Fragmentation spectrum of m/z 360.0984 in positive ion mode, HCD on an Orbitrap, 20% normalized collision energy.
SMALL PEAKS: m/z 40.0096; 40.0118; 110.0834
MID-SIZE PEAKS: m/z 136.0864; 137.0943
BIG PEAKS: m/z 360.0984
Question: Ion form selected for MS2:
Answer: [M+H]+
Question: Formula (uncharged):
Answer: C15H16F3N3O2S
Question: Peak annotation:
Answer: 137.0943 C7H11N3+; 136.0864 C7H10N3+
Question: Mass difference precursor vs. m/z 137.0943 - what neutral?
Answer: C8H6F3O2S
Question: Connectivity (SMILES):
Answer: O=S(=O)(Nc1cnn2c1CCCC2)c1ccc(CC(F)(F)F)cc1
